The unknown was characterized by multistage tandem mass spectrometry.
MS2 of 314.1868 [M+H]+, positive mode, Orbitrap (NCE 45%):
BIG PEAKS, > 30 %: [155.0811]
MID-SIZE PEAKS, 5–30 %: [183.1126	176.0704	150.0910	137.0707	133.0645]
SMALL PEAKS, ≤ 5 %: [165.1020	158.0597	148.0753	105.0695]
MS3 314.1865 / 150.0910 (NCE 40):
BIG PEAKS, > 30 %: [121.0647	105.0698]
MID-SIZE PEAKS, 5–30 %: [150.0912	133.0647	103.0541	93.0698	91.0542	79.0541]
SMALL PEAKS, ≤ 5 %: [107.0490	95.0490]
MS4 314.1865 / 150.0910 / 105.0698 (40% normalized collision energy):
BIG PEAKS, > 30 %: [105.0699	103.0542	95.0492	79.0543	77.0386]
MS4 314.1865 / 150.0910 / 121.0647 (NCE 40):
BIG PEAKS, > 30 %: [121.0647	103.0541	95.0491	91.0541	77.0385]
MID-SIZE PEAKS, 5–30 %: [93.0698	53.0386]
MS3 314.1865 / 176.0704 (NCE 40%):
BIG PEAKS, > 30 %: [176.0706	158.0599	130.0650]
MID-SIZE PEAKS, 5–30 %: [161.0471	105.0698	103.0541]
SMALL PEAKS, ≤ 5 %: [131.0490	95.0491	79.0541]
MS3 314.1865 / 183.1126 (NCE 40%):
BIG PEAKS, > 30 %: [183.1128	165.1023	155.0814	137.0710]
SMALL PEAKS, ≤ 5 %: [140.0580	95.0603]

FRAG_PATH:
C18H24N3O2+, minus C9H12N2O gives C9H12NO+, minus CH3NO gives C8H9+
C18H24N3O2+, minus C9H12N2O gives C9H12NO+, minus CH3N gives C8H9O+
C18H24N3O2+, minus C8H14N2 gives C10H10NO2+
Formula	C18H23N3O2
Smiles	C(=O)(c1cc(C(C)C)nn1CC)N1CCc2ccc(O)cc2C1
